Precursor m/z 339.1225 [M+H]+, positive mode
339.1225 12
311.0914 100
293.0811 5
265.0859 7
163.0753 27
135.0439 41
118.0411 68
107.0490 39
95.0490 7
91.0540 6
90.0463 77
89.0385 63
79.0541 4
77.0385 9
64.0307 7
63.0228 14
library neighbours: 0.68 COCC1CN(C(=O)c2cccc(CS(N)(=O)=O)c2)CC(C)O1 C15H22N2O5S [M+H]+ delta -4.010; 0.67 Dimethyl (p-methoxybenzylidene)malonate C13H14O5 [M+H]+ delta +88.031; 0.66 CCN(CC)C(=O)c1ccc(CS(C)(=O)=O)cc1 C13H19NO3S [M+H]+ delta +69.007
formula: C20H18O5
precursor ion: C20H19O5+
fragments: 311.0914 C18H15O5+, 135.0439 C8H7O2+, 118.0411 C8H6O+, 90.0463 C7H6+, 89.0385 C7H5+
diagnostic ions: 91.0540 = benzyl/tropylium; 77.0385 = phenyl
smiles: CCOC(=O)c1ccc(COc2ccc3c(C)cc(=O)oc3c2)cc1
instrument: Orbitrap ID-X, MSn scans merged into one pseudo-MS2
collision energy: merged NCE 20/30/40/60
